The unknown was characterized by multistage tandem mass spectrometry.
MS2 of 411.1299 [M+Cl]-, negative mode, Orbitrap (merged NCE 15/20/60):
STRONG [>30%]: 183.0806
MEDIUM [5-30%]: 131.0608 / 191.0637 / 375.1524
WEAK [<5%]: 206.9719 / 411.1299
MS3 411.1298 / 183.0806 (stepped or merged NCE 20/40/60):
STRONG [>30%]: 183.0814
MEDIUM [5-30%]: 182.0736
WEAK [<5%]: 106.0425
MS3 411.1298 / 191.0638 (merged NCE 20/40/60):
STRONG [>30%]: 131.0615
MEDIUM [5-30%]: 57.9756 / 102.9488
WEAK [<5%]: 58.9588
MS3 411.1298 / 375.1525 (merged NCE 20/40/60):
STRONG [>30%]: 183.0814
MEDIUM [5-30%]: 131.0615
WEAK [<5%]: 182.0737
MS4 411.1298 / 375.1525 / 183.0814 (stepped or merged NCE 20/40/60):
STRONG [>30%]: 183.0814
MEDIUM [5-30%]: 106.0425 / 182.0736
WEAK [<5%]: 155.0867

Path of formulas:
C23H24ClN2OS-, minus C10H13ClN2S gives C13H11O-
C23H24ClN2OS-, minus ClH gives C23H23N2OS-, minus C10H12N2S gives C13H11O-
Deduce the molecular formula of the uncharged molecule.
C23H24N2OS
What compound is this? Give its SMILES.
Cc1ccccc1NC(S)=NCCOc1ccccc1Cc1ccccc1
